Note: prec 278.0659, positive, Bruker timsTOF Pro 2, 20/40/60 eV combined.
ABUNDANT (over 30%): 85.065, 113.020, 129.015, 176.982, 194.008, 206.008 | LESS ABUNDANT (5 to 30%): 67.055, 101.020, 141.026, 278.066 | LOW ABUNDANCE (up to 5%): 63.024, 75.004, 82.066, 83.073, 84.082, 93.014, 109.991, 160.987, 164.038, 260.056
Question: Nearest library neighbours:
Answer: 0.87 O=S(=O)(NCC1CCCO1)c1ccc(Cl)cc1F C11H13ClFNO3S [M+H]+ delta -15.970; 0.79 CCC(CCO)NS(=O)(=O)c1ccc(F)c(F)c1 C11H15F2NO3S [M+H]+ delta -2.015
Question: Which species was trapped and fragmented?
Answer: [M+H]+
Question: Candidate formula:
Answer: C11H13F2NO3S
Question: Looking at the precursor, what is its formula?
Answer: C11H14F2NO3S+
Question: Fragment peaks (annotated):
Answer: 206.008 C7H6F2NO2S+, 194.008 C6H6F2NO2S+, 176.982 C6H3F2O2S+, 164.038 C5H10NO3S+, 113.020 C6H3F2+, 93.014 C6H2F+, 85.065 C5H9O+, 67.055 C5H7+
Question: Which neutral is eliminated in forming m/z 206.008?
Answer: C4H8O
Question: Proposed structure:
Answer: O=S(=O)(NCC1CCCO1)c1c(F)cccc1F
